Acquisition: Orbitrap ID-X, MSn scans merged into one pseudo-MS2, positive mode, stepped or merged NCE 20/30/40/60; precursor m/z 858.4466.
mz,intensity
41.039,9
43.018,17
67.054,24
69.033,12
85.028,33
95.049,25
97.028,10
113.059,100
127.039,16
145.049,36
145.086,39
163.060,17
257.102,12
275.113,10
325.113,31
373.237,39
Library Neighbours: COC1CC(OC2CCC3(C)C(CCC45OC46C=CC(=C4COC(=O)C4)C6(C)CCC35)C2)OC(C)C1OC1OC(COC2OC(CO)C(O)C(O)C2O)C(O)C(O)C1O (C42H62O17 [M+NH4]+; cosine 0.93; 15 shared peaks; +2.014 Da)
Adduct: [M+NH4]+
Neutral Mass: 840.4144
Formula: C42H64O17
Fragments: 373.237 C23H33O4+; 145.086 C7H13O3+; 113.059 C6H9O2+
Np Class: Terpenoids > Steroids > Cardenolides
Smiles: COC1CC(OC2CCC3(C)C(CCC45CCC(C6=CC(=O)OC6)C(C)(CCC43)C5=O)C2)OC(C)C1OC1OC(COC2OC(CO)C(O)C(O)C2O)C(O)C(O)C1O
Reported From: Nerium oleander
